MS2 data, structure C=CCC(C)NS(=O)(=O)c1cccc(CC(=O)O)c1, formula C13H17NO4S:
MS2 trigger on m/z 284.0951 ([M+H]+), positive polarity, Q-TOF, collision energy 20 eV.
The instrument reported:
Low abundance, ≤ 5 %	107.050 [C7H7O+] 170.028 [C7H8NO2S+]
Less abundant, 5–30 %	242.050 [C10H12NO4S+] 69.069 [C5H9+] 200.016
Abundant, > 30 %	199.006 [C8H7O4S+] 135.045 [C8H7O2+]
Ion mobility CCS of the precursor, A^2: 224.4
